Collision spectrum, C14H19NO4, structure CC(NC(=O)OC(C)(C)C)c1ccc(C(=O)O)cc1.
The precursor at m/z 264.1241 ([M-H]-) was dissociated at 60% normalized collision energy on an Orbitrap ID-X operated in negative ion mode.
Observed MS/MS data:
- Tall: 41.9980
- Medium: 121.0288 57.0340 80.0499
